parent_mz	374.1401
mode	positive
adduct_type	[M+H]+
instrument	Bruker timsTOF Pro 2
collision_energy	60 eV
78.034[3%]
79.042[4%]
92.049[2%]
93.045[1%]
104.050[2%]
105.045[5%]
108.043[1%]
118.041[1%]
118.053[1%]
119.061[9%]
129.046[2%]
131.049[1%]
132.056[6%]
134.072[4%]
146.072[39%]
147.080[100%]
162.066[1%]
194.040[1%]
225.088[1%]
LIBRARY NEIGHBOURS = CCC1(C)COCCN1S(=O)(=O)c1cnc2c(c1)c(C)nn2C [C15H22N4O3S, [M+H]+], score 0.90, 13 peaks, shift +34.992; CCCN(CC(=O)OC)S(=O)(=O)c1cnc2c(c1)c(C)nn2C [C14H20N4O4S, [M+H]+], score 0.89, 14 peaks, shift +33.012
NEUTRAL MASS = 373.1321
FORMULA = C16H19N7O2S
FRAGMENTS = 146.072 C8H8N3+, 134.072 C7H8N3+, 132.056 C7H6N3+, 119.061 C7H7N2+
SMILES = Cc1nn(C)c2ncc(S(=O)(=O)Nc3nn(C(C)(C)C)cc3C#N)cc12
